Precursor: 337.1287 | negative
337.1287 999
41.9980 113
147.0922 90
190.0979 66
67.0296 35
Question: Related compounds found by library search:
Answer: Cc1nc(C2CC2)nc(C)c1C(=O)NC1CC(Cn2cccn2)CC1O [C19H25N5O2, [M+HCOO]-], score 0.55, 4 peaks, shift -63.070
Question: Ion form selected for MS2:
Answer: [M-H]-
Question: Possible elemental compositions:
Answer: C11H23FN6OS2 (+0.3 ppm), C16H17F3N4O (+1.6 ppm), C10H22N6O5S (-3.7 ppm), C13H24ClFN4OS (+4.8 ppm); 27 CHNOPSFCl formulas within 5 ppm
Question: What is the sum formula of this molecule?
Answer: C16H17F3N4O
Question: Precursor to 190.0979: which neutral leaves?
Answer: C6H4F3N
Question: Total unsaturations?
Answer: 9
Question: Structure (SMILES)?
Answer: O=C(c1ncccc1C(F)(F)F)N1CCC(Cc2ncc[nH]2)CC1
Question: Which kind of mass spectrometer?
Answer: Orbitrap ID-X
Question: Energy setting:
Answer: NCE 20
